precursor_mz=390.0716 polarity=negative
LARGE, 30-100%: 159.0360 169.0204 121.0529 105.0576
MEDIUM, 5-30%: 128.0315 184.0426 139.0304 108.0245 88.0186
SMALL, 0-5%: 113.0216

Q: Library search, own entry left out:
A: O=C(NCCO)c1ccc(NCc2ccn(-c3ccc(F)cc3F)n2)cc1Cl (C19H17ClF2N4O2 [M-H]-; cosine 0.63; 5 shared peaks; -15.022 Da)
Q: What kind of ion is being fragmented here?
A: [M-H]-
Q: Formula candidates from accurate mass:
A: C13H15F6N3O2S (-0.1 ppm), C18H15F2N3O3S (-3.4 ppm), C16H23ClNO4PS (+3.8 ppm); 176 CHNOPSFCl formulas within 10 ppm
Q: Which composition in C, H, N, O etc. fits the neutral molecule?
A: C18H15F2N3O3S
Q: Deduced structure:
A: Cc1cc(S(C)(=O)=O)ccc1NC(=O)c1cnn(-c2ccc(F)cc2F)c1
Q: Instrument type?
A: Bruker timsTOF Pro 2
Q: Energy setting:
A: 60 eV
Q: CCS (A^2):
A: 207.9
